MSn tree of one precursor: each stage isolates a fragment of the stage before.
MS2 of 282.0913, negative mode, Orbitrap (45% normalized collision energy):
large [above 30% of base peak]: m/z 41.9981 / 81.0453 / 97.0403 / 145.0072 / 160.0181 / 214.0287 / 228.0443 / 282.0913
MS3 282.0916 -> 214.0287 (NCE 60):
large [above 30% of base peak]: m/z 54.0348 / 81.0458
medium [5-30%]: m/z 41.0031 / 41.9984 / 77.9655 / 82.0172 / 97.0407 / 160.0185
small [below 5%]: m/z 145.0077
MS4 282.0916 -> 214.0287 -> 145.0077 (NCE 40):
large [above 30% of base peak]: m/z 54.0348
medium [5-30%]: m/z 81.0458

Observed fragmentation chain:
C12H16N3O3S- -(C5H8)-> C7H8N3O3S- -(C3H3NO)-> C4H5N2O2S-
1. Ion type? [M-H]-
2. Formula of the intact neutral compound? C12H17N3O3S
3. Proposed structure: c1cnn(C)c1S(=O)(=O)NC(=O)C1CC=CCC1C
